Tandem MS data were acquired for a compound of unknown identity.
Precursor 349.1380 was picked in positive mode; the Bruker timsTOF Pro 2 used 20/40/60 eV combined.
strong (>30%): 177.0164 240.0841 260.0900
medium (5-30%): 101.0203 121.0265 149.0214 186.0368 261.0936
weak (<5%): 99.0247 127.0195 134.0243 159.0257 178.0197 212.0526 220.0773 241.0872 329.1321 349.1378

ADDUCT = [M+H]+
NEUTRAL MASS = 348.1297
PRECURSOR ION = C15H20F3N2O4+
FRAGMENTS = 260.0900 C12H13F3NO2+, 177.0164 C7H4F3O2+, 159.0257 C7H5F2O2+, 149.0214 C6H4F3O+, 121.0265 C5H4F3+
FORMULA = C15H19F3N2O4
RDBE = 6
GROUPS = amide; carbamate; piperidine; furan; trifluoromethyl
SMILES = Cc1cc(C(=O)N2CCCC(OC(=O)N(C)C)C2)c(C(F)(F)F)o1
